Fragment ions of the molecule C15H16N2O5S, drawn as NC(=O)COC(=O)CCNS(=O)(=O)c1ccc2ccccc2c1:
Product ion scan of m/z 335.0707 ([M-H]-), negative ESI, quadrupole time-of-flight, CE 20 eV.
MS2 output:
| m/z | rel. int. |
|---|---|
| 74.0247 | 80 |
| 98.0247 | 46 |
| 116.0344 | 138 |
| 128.0348 | 160 |
| 206.0281 | 999 |
| 277.0653 | 42 |
| 278.0493 | 45 |
| 335.0699 | 106 |
Ion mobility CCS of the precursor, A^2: 233.4
